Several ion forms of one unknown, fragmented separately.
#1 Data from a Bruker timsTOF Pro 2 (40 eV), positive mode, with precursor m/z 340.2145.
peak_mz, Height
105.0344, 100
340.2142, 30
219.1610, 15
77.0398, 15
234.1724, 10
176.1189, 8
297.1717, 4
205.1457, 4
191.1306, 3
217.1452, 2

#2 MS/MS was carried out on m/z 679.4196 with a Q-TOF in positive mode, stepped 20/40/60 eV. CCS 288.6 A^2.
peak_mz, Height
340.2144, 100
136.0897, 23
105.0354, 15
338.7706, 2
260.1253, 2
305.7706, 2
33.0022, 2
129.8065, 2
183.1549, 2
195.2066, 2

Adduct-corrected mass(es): 339.2072 from 340.2145 as [M+H]+; 339.2062 from 679.4196 as [2M+H]+.
Question: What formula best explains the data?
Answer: C19H25N5O
Question: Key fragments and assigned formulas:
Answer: from the [2M+H]+ precursor, 340.2144 C19H26N5O+, 105.0354 C7H5O+
Question: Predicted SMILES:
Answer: C1CNCCN1c1cc(C2CCCN(C(=O)c3ccccc3)C2)n[nH]1
